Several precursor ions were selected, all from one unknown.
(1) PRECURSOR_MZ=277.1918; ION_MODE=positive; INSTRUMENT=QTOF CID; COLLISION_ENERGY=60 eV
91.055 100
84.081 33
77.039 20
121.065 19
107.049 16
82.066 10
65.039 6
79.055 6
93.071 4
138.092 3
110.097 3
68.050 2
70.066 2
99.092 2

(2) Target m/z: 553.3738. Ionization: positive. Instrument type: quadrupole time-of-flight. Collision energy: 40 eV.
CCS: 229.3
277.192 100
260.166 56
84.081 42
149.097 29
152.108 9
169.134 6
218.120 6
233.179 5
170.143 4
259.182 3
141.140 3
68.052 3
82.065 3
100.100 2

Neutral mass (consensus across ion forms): 276.1845 from 277.1918 as [M+H]+; 276.1833 from 553.3738 as [2M+H]+
1. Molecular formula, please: C16H24N2O2
2. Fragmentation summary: from the [M+H]+ precursor, 121.065 C8H9O+, 107.049 C7H7O+, 91.055 C7H7+, 84.081 C5H10N+, 77.039 C6H5+
3. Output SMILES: CCC(Oc1ccccc1C)C(=O)N1CCCC(N)C1
4. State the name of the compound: 1-(3-aminopiperidin-1-yl)-2-(2-methylphenoxy)butan-1-one
